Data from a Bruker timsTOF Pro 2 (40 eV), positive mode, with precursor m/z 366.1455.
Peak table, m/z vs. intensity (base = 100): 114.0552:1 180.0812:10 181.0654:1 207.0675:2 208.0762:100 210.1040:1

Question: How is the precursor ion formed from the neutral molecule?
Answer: [M+H]+
Question: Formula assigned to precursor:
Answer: C20H20N3O4+
Question: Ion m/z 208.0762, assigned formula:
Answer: C14H10NO+
Question: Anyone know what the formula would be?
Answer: C20H19N3O4
Question: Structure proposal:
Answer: O=C(CN1CCOCC1=O)NC(c1cccnc1)c1cc2ccccc2o1
Question: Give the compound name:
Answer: N-[(1-benzofuran-2-yl)(pyridin-3-yl)methyl]-2-(3-oxomorpholin-4-yl)acetamide
